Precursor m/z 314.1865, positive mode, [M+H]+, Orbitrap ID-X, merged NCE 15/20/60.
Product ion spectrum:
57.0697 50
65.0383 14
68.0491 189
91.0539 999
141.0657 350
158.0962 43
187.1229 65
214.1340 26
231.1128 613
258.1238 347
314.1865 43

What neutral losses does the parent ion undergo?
C4H8 (butene) to 258.1238
Molecular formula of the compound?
C18H23N3O2
Molecular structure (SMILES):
c1(CN2C3CC(C2C#N)N(C(=O)OC(C)(C)C)C3)ccccc1
